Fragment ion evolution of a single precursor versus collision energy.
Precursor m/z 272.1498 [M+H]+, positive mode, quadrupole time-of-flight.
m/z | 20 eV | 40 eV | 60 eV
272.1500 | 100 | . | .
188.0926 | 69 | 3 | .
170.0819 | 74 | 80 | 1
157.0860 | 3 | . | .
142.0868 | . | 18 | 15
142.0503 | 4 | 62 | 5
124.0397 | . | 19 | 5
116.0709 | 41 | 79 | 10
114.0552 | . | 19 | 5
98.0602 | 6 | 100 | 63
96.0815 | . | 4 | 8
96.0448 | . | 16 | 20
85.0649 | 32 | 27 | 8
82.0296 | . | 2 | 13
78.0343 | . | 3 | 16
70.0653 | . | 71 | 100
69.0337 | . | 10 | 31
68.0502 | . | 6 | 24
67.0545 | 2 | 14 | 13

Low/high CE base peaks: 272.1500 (C13H22NO5+) / 70.0653 (C4H8N+).
1. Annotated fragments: 188.0926 C8H14NO4+, 170.0819 C8H12NO3+, 142.0868 C7H12NO2+, 142.0503 C6H8NO3+, 124.0397 C6H6NO2+, 116.0709 C5H10NO2+, 114.0552 C5H8NO2+, 98.0602 C5H8NO+
2. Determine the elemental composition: C13H21NO5
3. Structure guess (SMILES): O=C(O)C1CCN(C(=O)CCOCC2CCCO2)C1
